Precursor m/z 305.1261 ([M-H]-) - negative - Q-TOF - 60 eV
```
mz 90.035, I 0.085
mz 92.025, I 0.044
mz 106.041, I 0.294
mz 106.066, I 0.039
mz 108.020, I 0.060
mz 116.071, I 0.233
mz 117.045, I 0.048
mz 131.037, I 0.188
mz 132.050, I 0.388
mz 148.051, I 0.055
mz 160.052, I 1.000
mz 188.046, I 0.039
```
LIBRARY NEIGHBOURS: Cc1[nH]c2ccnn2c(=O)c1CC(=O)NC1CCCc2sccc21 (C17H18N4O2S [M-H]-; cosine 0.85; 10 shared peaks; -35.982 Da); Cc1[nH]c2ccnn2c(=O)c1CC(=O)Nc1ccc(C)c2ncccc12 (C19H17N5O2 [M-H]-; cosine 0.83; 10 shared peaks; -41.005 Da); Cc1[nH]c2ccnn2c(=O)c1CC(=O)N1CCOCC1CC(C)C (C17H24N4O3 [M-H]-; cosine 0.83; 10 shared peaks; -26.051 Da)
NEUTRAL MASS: 306.1328
FORMULA: C14H18N4O4
FRAGMENTS: 188.046 C9H6N3O2-; 160.052 C8H6N3O-; 148.051 C7H6N3O-; 116.071 C5H10NO2-; 106.041 C5H4N3-
RDBE: 8
GROUPS: carboxylic acid; amide; pyrazole; pyrimidine
SMILES: Cc1[nH]c2ccnn2c(=O)c1CC(=O)NC(C(=O)O)C(C)C
